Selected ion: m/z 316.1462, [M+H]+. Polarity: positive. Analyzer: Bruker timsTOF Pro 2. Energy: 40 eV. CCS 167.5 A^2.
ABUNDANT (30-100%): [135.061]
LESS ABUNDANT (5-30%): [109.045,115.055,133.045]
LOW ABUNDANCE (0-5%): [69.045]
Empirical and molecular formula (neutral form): C17H18FN3O2
Structure, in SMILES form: O=C(NC1CC(O)C1n1cccn1)C1(c2ccccc2F)CC1
